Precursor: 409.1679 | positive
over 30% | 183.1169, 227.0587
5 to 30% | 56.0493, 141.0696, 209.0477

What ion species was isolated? [M+H]+
How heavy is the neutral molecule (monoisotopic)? 408.1605
Possible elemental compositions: C24H25ClN2O2 (+0.4 ppm), C19H30F2O3S2 (+0.4 ppm), C18H29FO7S (-2.9 ppm); 78 CHNOPSFCl formulas within 5 ppm
Which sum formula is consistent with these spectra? C24H25ClN2O2
Formula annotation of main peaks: 227.0587 C10H12ClN2O2+, 209.0477 C10H10ClN2O+, 183.1169 C14H15+, 141.0696 C11H9+, 56.0493 C3H6N+
Assigned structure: CC(C)(Cc1ccc2ccccc2c1)NCC(O)COc1cccc(Cl)c1C#N
Instrument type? Orbitrap ID-X
Collision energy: NCE 30
